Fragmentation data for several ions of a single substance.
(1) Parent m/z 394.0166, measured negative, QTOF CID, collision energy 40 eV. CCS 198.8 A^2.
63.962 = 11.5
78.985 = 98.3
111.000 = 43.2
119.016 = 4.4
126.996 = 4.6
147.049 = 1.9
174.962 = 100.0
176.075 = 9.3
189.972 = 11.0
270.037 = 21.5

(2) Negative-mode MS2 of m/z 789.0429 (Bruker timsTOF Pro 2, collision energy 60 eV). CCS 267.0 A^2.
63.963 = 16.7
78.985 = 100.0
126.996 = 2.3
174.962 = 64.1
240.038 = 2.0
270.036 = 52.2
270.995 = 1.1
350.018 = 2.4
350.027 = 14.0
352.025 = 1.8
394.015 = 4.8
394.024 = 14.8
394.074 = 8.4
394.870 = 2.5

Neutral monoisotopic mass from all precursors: 395.0239 from 394.0166 as [M-H]-, 395.0251 from 789.0429 as [2M-H]-.
What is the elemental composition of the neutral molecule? C14H18ClNO6S2
Major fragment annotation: from the [M-H]- precursor, 270.037 C12H13ClNO2S-, 174.962 C6H4ClO2S-, 111.000 C6H4Cl-, 78.985 CH3O2S-, 63.962 O2S-
Name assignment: 3-chloro-4-{[4-(methanesulfonylmethyl)piperidin-1-yl]sulfonyl}benzoic acid
Structural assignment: O=S(C)(=O)CC1CCN(S(=O)(=O)c2ccc(C(=O)O)cc2Cl)CC1
